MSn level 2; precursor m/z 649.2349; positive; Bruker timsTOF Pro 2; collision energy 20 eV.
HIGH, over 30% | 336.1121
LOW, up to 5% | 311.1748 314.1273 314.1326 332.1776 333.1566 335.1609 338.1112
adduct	[2M+Na]+
neutral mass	313.1227
formula	C17H16FN3O2
